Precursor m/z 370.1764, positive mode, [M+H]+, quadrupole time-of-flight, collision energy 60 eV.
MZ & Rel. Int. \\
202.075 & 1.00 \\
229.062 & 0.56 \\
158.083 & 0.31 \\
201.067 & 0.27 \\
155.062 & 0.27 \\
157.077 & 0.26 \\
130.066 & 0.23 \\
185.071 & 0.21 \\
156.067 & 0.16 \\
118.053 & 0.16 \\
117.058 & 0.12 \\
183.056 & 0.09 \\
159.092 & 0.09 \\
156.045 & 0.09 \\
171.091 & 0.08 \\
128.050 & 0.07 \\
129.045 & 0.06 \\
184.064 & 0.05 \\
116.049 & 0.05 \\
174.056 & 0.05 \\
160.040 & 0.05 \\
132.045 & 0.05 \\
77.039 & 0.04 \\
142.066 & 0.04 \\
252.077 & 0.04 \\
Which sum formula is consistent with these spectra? C20H23N3O4
In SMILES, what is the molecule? Cc1c(C(=O)O)cnn1-c1ccc(C(=O)NC2C3CCOC3C2(C)C)cc1
